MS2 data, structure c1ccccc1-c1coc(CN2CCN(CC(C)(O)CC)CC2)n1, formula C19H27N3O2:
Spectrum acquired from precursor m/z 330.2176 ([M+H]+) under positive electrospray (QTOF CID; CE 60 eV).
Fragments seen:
**Minor [up to 5%]** 82.0537, 82.0660, 100.0992, 113.1083, 123.0924, 128.1074, 137.1082, 152.1312
**Intermediate [5 to 30%]** 70.0661, 77.0398, 83.0612, 101.1080, 105.0342, 112.1129, 138.1157
**Dominant [over 30%]** 97.0767, 98.0844, 103.0548
Collision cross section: 186.3
